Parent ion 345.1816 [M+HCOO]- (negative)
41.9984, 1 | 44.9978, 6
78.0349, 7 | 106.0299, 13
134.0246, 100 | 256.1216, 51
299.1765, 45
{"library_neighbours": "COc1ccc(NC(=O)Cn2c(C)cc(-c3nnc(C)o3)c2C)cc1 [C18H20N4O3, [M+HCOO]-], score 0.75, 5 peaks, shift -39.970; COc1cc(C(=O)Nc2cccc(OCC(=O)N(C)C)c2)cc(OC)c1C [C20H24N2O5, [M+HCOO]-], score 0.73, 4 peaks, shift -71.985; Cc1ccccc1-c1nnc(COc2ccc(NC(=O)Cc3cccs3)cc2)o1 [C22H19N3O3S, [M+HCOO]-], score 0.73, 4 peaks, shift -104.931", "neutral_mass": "300.1838", "formula": "C18H24N2O2", "neutral_losses": "CH2O2 (formic acid from the adduct) to 299.1765", "smiles": "CC(C)Oc1ccc(NC(=O)C(C(C)C)n2cccc2)cc1", "instrument": "Orbitrap ID-X, MSn scans merged into one pseudo-MS2", "collision_energy": "merged NCE 15/20/40/60"}
